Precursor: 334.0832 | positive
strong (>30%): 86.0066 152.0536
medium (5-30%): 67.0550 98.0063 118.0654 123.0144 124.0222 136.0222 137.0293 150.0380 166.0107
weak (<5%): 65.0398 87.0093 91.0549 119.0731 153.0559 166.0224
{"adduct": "[M+H]+", "formula": "C16H13F2N3OS", "smiles": "N#Cc1cc(F)c(C(=O)NC2(c3nccs3)CCCC2)c(F)c1", "name": "4-cyano-2,6-difluoro-N-[1-(1,3-thiazol-2-yl)cyclopentyl]benzamide", "instrument": "Bruker timsTOF Pro 2", "collision_energy": "60 eV"}
